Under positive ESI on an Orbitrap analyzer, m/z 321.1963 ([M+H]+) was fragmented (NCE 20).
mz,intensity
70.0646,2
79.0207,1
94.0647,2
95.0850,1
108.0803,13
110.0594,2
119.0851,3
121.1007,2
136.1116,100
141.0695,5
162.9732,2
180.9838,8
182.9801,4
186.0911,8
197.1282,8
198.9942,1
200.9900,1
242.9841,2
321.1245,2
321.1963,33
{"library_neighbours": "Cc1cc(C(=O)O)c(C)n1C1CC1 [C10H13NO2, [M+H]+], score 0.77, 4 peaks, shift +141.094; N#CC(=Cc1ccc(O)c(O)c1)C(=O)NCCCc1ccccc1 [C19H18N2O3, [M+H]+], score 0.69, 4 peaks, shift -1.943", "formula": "C21H24N2O", "fragments": "186.0911 C12H12NO+, 141.0695 C11H9+, 136.1116 C9H14N+, 108.0803 C7H10N+", "smiles": "CC(=NNC(=O)Cc1cccc2ccccc12)C1CC2CCC1C2"}
